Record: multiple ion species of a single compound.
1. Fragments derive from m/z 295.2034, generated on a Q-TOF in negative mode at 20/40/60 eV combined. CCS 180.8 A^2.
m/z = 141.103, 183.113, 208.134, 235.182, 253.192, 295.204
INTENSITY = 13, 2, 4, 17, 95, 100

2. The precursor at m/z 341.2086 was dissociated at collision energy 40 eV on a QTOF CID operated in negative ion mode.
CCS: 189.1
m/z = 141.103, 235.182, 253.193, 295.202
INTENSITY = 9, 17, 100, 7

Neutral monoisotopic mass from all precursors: 296.2107 from 295.2034 as [M-H]-; 296.2104 from 341.2086 as [M+HCOO]-.
1. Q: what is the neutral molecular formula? C16H28N2O3
2. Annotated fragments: from the [M-H]- precursor, 253.192 C14H25N2O2-, 235.182 C14H23N2O-, 208.134 C12H18NO2-, 141.103 C7H13N2O-
3. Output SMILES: CC(=O)NC(CC1CCC1)C(=O)NC1CCC(CO)CC1
